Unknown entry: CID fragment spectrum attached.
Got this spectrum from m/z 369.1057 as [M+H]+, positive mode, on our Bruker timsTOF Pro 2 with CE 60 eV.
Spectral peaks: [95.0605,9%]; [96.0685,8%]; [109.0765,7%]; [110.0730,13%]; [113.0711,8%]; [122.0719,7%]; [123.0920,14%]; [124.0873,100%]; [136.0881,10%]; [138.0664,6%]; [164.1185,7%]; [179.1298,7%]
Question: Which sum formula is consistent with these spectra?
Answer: C15H20N4O3S2
Question: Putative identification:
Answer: N-[1-(1,3-dimethyl-1H-pyrazol-5-yl)-2-oxopiperidin-3-yl]-5-methylthiophene-2-sulfonamide
Question: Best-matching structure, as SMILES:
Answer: n1(C)nc(C)cc1N1CCCC(NS(=O)(=O)c2ccc(C)s2)C1=O
